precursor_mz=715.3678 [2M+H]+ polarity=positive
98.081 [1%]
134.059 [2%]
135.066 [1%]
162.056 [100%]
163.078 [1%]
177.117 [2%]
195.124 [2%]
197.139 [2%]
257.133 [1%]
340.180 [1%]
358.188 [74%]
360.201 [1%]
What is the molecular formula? C18H23N5O3. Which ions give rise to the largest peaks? 358.188 C18H24N5O3+; 162.056 C9H8NO2+. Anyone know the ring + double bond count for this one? 10. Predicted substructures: lactam, alcohol, tertiary amine, benzene ring, piperidine. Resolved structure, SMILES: Cn1cnnc1CC1(O)CCCN(Cc2ccc3c(c2)NC(=O)CO3)C1. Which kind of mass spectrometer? Bruker timsTOF Pro 2. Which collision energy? 60 eV. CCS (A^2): 246.6.
